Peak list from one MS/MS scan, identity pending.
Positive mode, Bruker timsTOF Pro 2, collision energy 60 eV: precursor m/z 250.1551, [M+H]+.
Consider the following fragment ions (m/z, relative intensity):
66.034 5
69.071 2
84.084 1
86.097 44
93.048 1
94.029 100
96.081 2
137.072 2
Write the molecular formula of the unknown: C13H19N3O2
2D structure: CCCC1(C)C(=O)NCCN1C(=O)c1ccc[nH]1
